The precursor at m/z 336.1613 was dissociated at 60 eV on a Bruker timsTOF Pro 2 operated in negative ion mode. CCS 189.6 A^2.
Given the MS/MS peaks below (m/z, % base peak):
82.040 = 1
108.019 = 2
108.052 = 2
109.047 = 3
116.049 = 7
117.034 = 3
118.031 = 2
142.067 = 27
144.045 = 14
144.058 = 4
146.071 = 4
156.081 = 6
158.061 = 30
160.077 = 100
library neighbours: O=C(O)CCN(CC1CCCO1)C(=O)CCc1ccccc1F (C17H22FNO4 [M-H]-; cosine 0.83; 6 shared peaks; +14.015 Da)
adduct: [M-H]-
formula: C18H24FNO4
fragments: 160.077 C10H10NO-; 158.061 C10H8NO-; 144.045 C9H6NO-
smiles: CC(Cc1ccccc1F)C(=O)N(CCC(=O)O)CC1CCCO1
